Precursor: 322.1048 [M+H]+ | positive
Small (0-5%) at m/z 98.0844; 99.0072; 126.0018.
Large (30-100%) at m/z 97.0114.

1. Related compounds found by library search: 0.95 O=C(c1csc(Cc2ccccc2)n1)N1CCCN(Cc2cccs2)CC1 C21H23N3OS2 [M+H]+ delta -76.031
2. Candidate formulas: C15H19N3OS2 (+1.8 ppm), C8H17F2N3O8 (-2.6 ppm), C14H21ClFNO2S (+3.0 ppm), C11H19N3O6S (-6.0 ppm), C11H16F5NO4 (-7.6 ppm); 62 CHNOPSFCl formulas within 10 ppm
3. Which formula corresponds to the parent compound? C15H19N3OS2
4. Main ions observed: 97.0114 C5H5S+
5. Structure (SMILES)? c1sc(C)nc1C(=O)N1CCCN(Cc2cccs2)CC1
6. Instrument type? Bruker timsTOF Pro 2
7. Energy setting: 40 eV
8. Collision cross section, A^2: 169.3
